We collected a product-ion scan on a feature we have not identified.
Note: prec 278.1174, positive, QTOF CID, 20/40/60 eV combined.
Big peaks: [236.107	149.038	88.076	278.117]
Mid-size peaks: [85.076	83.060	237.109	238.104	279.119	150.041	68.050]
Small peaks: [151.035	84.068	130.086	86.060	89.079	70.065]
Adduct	[M+H]+
Formula	C10H19N3O4S
Smiles	CC(=O)N1CCN(S(=O)(=O)N2CCOCC2)CC1
Name	1-[4-(morpholine-4-sulfonyl)piperazin-1-yl]ethan-1-one
